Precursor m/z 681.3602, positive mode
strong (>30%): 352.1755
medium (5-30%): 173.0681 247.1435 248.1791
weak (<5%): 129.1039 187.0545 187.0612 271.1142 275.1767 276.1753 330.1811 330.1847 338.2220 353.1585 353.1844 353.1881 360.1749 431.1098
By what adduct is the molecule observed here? [2M+Na]+. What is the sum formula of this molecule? C17H23N5O2. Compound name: 2-(cyclohexyloxy)-N-[2-(3-methyl-4H-1,2,4-triazol-4-yl)ethyl]pyridine-4-carboxamide. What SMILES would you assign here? Cc1nncn1CCNC(=O)c1ccnc(OC2CCCCC2)c1. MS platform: Bruker timsTOF Pro 2. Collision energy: 40 eV.
